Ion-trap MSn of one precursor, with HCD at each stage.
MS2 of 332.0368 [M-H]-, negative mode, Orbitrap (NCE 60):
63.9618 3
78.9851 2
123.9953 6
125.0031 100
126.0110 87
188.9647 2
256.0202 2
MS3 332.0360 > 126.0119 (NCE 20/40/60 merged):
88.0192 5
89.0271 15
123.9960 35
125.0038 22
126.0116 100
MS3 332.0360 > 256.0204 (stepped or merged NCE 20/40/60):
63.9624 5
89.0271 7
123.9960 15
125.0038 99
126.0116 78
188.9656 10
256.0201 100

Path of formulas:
C13H15ClNO5S- -(C7H10O5S)-> C6H5ClN-
C13H15ClNO5S- -(C2H4O3)-> C11H11ClNO2S-
formula: C13H16ClNO5S
smiles: COC(CS(=O)(=O)Nc1ccc(Cl)cc1C(=O)O)C1CC1
